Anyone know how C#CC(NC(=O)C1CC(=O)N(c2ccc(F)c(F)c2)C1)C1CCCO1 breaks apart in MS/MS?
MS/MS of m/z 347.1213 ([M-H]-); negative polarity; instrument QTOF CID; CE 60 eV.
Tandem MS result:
**over 30%** 98.025 [C4H4NO2-]
**5 to 30%** 106.030 [C6H4NO-]; 107.038 [C6H5NO-]; 108.045 [C6H6NO-]; 122.061 [C7H8NO-]; 128.031 [C6H4F2N-]; 152.031 [C8H4F2N-]
**up to 5%** 109.029 [C6H5O2-]
CCS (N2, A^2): 184.0
